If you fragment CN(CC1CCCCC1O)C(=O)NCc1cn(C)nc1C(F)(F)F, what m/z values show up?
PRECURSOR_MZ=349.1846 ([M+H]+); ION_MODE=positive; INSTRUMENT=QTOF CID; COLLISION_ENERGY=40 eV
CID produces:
mass | Height %
:--- | :---
163.049 | 100
95.086 | 92
126.128 | 86
152.108 | 22
140.063 | 17
144.139 | 11
88.040 | 9
160.069 | 8
93.071 | 6
67.054 | 6
145.058 | 6
99.056 | 6
217.089 | 4
154.078 | 4
311.168 | 3
124.113 | 3
